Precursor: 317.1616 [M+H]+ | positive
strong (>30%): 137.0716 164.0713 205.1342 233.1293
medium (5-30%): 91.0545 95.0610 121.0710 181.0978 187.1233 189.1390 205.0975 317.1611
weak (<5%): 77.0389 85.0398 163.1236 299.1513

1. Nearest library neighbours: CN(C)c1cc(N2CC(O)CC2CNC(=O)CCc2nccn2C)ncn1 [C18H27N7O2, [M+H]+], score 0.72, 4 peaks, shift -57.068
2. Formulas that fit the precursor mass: C10H26Cl2N6O (-0.6 ppm), C8H22ClFN8O2 (+1.6 ppm), C16H20N4O3 (+2.5 ppm), C13H24ClF3N2O (+4.4 ppm), C16H23ClF2N2 (+8.0 ppm); 36 CHNOPSFCl formulas within 10 ppm
3. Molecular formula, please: C16H20N4O3
4. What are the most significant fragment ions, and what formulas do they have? 233.1293 C13H17N2O2+; 205.1342 C12H17N2O+; 164.0713 C9H10NO2+; 137.0716 C7H9N2O+; 95.0610 C5H7N2+
5. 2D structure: Cc1nc(C2(NC(=O)c3noc4c3CCCCC4)CCC2)no1
6. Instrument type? Bruker timsTOF Pro 2
7. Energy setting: 20/40/60 eV combined
8. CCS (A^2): 177.3
